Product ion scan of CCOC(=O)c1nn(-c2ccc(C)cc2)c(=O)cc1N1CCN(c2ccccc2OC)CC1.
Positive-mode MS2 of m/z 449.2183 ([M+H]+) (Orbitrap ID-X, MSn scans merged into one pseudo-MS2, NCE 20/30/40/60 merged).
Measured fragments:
[65.0384,14] [C5H5+]
[91.0540,7] [C7H7+]
[106.0647,7] [C7H8N+]
[109.0644,5] [C7H9O+]
[118.0648,7] [C8H8N+]
[119.0600,8]
[120.0442,62] [C7H6NO+]
[121.0519,14]
[134.0597,9] [C8H8NO+]
[136.0753,3] [C8H10NO+]
[146.0598,8] [C9H8NO+]
[150.0911,29] [C9H12NO+]
[178.0861,62]
[254.0924,6] [C14H12N3O2+]
[267.1492,11]
[268.1083,6] [C15H14N3O2+]
[280.1080,4] [C16H14N3O2+]
[385.1653,39] [C23H21N4O2+]
[403.1760,38] [C23H23N4O3+]
[449.2179,100] [C25H29N4O4+]
